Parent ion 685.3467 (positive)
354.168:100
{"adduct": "[2M+Na]+", "formula": "C19H25NO4", "instrument": "Bruker timsTOF Pro 2", "collision_energy": "stepped 20/40/60 eV", "ccs": "262.8"}
